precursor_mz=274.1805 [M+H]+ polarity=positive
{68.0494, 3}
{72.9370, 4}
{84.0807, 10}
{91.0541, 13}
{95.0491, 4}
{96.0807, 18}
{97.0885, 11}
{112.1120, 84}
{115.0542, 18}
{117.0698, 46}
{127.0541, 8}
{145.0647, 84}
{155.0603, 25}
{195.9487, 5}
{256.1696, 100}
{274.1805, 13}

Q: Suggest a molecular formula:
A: C17H23NO2
Q: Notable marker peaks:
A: 91.0541 = benzyl/tropylium
Q: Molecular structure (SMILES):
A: C1CCC(C(C)(C)O)N1C(=O)C1CC1c1ccccc1
Q: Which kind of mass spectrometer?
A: Orbitrap ID-X, MSn scans merged into one pseudo-MS2
Q: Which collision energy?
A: NCE 15/20/40/60 merged
